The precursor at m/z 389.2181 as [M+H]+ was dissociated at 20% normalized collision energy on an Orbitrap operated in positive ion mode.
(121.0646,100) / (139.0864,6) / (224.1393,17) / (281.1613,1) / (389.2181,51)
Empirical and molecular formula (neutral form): C20H28N4O4. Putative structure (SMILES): COc1ccc(CNC(=O)CN2CCC(N3C(=O)OC4CNCC43)CC2)cc1.
